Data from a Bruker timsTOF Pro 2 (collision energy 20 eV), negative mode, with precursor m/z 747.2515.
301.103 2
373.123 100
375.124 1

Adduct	[2M-H]-
Formula	C19H22N2O4S
